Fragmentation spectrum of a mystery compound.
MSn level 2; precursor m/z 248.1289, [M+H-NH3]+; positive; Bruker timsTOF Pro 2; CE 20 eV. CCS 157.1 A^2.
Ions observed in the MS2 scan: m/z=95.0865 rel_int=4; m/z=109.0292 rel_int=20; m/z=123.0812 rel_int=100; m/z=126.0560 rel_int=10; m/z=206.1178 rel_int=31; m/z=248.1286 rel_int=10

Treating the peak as [M+H-NH3]+ leaves a neutral of 248.1289 + 16.0193 = 264.1482 Da.
Filtering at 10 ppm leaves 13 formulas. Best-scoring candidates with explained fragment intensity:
C14H20N2O3 +3.0 ppm, 100%
C9H21ClN6O +6.2 ppm, 100%
C8H21N6O2P +6.9 ppm, 100%
Parsimony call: C14H20N2O3 (+3.0 ppm, RDBE 6) beats C9H21ClN6O, which covers the fragments equally but needs more heteroatom kinds.
Going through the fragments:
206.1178 C12H16NO2+, loss of C2H2O
126.0560 C6H8NO2+, loss of C8H10O
123.0812 C8H11O+, loss of C6H7NO2
109.0292 C6H5O2+, loss of C8H13NO
95.0865 C7H11+, loss of C7H7NO3
Candidate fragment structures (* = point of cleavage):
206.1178 *C1(NC(=O)c2coc(C)c2)CCCCC1
126.0560 *NC(=O)c1coc(C)c1
123.0812 *C(=O)CC1(*)CCCCC1
109.0292 *C(=O)c1coc(C)c1
The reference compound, Cc1cc(C(=O)NC2(CC(N)=O)CCCCC2)co1, has the formula C14H20N2O3.
